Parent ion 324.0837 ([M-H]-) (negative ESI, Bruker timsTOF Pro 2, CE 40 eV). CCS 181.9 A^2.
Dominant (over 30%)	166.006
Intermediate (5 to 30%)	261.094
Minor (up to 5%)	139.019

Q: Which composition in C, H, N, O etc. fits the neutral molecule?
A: C16H20ClNO2S
Q: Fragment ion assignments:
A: 261.094 C15H17O2S-, 166.006 C8H5ClNO-
Q: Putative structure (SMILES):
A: C1CC=C(CC(=O)Nc2ccc(Cl)c(CS(C)=O)c2)CC1
